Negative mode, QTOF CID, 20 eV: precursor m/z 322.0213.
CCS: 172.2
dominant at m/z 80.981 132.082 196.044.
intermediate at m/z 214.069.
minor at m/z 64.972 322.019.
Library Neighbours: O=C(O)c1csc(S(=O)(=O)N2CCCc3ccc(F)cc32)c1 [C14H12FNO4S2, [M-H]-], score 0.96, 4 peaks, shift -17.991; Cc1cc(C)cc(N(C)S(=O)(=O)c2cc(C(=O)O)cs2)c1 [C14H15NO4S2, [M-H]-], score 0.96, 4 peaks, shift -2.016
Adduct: [M-H]-
Candidate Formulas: C14H13NO4S2 (-0.1 ppm), C13H9NO9 (+2.6 ppm), C9H8F3N5O3S (-4.4 ppm), C19H11Cl2N (+5.3 ppm); 79 CHNOPSFCl formulas within 10 ppm
Formula: C14H13NO4S2
Precursor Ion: C14H12NO4S2-
Groups: carboxylic acid, aniline nitrogen, sulfonamide, benzene ring, thiophene
Smiles: CC1CN(S(=O)(=O)c2cc(C(=O)O)cs2)c2ccccc21
